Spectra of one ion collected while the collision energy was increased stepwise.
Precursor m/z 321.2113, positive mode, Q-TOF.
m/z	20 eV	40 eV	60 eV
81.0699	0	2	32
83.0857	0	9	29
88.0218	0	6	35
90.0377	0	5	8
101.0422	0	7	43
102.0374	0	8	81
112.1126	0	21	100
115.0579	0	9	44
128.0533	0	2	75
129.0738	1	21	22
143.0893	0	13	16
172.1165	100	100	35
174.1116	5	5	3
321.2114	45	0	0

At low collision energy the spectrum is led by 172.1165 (C9H18NS+); at high energy, 112.1126 (C7H14N+) takes over.
Adduct	[M+H]+
Fragments	172.1165 C9H18NS+, 143.0893 C8H15S+, 129.0738 C7H13S+, 128.0533 C6H10NS+, 115.0579 C6H11S+, 112.1126 C7H14N+, 102.0374 C4H8NS+, 101.0422 C5H9S+
Formula	C17H28N4S
Smiles	CCC1(CC)CN(Cc2nnc(C3CC3)n2C2CC2)CCS1
Name	4-[(4,5-dicyclopropyl-4H-1,2,4-triazol-3-yl)methyl]-2,2-diethylthiomorpholine
